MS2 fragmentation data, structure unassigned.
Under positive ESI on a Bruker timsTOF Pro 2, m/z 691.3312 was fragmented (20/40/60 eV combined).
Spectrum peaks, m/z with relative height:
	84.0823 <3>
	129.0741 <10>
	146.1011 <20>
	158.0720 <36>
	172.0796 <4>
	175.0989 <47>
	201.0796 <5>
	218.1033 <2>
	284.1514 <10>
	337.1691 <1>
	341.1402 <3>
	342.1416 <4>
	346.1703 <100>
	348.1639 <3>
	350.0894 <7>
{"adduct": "[2M+H]+", "formula": "C17H23N5OS", "smiles": "CCSC1CCC(NC(=O)NCc2cccc(-n3cncn3)c2)C1"}
